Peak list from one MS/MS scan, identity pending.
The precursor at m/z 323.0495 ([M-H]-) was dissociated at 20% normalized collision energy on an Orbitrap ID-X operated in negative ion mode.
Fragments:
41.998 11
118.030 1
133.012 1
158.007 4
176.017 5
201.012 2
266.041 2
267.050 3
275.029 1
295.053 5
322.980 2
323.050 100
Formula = C17H12N2O3S
Groups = amide; benzene ring; thiophene
Smiles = O=C(NN=Cc1ccc2c(c1)OCO2)c1csc2ccccc12
